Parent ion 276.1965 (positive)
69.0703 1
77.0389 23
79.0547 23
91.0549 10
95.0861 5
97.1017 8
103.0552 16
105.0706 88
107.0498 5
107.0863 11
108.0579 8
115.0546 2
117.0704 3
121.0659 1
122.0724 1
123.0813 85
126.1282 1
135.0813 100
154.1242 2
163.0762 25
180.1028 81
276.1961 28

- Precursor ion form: [M+H]+
- So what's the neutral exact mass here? 275.1885
- What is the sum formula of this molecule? C17H25NO2
- Which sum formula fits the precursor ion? C17H26NO2+
- Which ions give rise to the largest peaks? 180.1028 C10H14NO2+, 163.0762 C10H11O2+, 135.0813 C9H11O+, 123.0813 C8H11O+, 105.0706 C8H9+, 103.0552 C8H7+, 79.0547 C6H7+, 77.0389 C6H5+
- Connectivity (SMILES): C1CCCCC(NC(=O)COc2cc(C)cc(C)c2)C1
- Instrument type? Bruker timsTOF Pro 2
- Energy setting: 20/40/60 eV combined
- Collision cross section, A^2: 177.3
